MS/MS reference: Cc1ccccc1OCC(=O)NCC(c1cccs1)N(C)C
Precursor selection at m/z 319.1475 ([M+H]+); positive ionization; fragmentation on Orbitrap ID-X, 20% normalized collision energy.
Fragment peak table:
111.0259	3	C6H7S+
121.0643	5	C8H9O+
126.0367	6	C6H8NS+
138.0367	20	C7H8NS+
217.0679	4
256.0788	3	C15H14NOS+
274.0895	100	C15H16NO2S+
319.1473	2	C17H23N2O2S+
